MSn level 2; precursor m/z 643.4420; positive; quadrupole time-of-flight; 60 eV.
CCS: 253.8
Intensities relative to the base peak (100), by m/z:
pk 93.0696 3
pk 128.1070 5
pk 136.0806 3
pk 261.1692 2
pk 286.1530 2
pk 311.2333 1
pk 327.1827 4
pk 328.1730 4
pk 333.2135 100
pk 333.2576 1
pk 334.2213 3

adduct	[2M+Na]+
formula	C17H30N2O3
fragments	128.1070 C7H14NO+
groups	amide; alcohol; tertiary amine; piperidine
smiles	N1(C(=O)CN(C)C2CCCC2O)CCCC2C(O)C(C)(C)C21
